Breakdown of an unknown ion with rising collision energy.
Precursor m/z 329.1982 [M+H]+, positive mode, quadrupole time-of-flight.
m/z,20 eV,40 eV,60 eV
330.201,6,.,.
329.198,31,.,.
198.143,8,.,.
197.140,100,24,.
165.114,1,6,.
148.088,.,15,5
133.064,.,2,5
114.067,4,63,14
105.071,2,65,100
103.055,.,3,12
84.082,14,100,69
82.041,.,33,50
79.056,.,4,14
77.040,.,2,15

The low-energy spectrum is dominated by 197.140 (C9H17N4O+), the high-energy spectrum by 105.071 (C8H9+).
{"fragments": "197.140 C9H17N4O+; 148.088 C8H10N3+; 114.067 C4H8N3O+; 105.071 C8H9+; 103.055 C8H7+; 84.082 C5H10N+; 82.041 C3H4N3+; 79.056 C6H7+", "formula": "C18H24N4O2", "smiles": "C(=O)(Cc1ccccc1C)N1CCCCC1c1nc(COC)n[nH]1", "name": "1-{2-[3-(methoxymethyl)-1H-1,2,4-triazol-5-yl]piperidin-1-yl}-2-(2-methylphenyl)ethan-1-one"}
